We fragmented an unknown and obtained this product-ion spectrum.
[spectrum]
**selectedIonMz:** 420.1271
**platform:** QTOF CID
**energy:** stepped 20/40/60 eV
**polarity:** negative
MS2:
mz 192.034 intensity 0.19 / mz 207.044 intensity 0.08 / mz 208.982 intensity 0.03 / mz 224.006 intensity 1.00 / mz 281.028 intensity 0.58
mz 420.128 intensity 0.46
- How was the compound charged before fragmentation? [M-H]-
- Monoisotopic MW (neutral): 421.1339
- Parent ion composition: C19H23ClN5O2S-
- Assign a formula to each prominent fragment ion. 281.028 C11H10ClN4OS-; 224.006 C9H7ClN3S-; 192.034 C9H7ClN3-
- m/z 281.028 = C11H10ClN4OS-
- Lost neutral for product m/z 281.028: C8H13NO
- Formula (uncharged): C19H24ClN5O2S
- Rings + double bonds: 10
- Which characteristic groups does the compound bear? amide, imide, urea, thioether, benzene ring, aryl chloride
- Compound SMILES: CC1CCCCC1NC(=O)NC(=O)CSc1nnc(-c2ccccc2Cl)n1C
